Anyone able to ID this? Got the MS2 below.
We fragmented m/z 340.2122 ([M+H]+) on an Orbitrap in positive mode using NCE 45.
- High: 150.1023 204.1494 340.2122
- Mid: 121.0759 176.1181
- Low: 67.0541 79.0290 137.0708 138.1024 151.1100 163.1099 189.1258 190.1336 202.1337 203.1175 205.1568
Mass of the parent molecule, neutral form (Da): 339.2059
Deduce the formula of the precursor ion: C19H26N5O+
Molecular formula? C19H25N5O
Write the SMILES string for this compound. CC(C)c1nccc(N2CCC(COc3ccc(C4CC4)nn3)C2)n1
Structure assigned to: 4-(3-{[(6-cyclopropylpyridazin-3-yl)oxy]methyl}pyrrolidin-1-yl)-2-(propan-2-yl)pyrimidine
